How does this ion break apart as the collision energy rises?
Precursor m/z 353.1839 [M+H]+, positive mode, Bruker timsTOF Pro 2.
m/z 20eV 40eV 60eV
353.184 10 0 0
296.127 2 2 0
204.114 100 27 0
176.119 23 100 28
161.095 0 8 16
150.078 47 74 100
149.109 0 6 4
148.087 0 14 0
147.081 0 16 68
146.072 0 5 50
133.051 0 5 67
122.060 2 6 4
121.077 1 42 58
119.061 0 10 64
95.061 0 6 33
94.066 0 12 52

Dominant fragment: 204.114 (C11H14N3O+) at low energy, 150.078 (C6H8N5+) at high energy.
Which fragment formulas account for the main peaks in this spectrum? 204.114 C11H14N3O+; 176.119 C10H14N3+; 150.078 C6H8N5+; 148.087 C8H10N3+; 146.072 C8H8N3+; 133.051 C6H5N4+; 121.077 C7H9N2+; 119.061 C7H7N2+. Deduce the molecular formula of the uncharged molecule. C17H20N8O. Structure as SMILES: Cn1nccc1C1C(Nc2ncnc3c2cnn3C)CC(=O)N1C1CC1.
